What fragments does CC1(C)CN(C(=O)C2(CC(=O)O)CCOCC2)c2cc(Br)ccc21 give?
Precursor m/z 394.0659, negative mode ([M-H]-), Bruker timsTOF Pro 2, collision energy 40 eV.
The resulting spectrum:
# SMALL (<5%)
139.0414
# MEDIUM (5-30%)
97.0659
# LARGE (>30%)
78.9174 169.0507 224.0075
Collision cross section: 266.4
